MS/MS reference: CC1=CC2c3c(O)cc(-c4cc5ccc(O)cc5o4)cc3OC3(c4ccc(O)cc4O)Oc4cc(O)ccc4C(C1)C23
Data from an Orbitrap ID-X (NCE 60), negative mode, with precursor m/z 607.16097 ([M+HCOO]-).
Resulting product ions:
- > 30 %: 109.02881 [C6H5O2-]; 121.02873 [C7H5O2-]; 199.03902 [C12H7O3-]; 239.07027 [C15H11O3-]
- 5–30 %: 108.02096 [C6H4O2-]; 157.02853; 241.04952 [C14H9O4-]; 439.11801 [C27H19O6-]
